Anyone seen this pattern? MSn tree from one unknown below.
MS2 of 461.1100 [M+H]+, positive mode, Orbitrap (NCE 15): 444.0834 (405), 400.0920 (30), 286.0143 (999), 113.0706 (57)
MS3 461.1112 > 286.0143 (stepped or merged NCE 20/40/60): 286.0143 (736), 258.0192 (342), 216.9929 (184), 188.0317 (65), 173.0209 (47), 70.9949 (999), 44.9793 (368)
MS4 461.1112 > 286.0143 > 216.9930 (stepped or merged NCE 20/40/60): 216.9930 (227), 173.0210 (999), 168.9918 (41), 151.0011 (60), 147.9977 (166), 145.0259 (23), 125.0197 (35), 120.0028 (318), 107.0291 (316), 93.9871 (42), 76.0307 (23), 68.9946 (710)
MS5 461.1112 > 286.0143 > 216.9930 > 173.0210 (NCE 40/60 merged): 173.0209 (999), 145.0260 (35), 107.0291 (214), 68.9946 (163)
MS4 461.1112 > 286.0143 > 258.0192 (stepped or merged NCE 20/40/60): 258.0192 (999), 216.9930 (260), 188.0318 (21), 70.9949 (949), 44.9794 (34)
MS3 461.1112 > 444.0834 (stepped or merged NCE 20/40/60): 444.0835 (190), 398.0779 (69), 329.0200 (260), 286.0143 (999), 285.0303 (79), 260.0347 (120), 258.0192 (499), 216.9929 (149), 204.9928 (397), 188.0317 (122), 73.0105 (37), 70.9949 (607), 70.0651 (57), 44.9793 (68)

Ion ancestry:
C18H20F3N4O5S+ -(C6H13N3O3)-> C12H7F3NO2S+ -(CO)-> C11H7F3NOS+
C18H20F3N4O5S+ -(H3N)-> C18H17F3N3O5S+
formula	C18H19F3N4O5S
smiles	Cc1nc(-c2ccc(OC(F)(F)F)cc2)sc1C(=O)NC(CCCNC(N)=O)C(=O)O
